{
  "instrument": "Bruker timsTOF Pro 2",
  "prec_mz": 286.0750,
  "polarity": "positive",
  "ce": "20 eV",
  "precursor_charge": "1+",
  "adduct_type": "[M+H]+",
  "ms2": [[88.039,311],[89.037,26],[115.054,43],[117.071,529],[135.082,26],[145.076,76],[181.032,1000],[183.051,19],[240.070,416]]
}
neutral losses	CH2O2 (formic acid (or H2O + CO)) to 240.070
formula	C12H15NO5S
smiles	O=C(O)C(CO)NS(=O)(=O)c1ccc2c(c1)CCC2
name	2-(2,3-dihydro-1H-indene-5-sulfonamido)-3-hydroxypropanoic acid
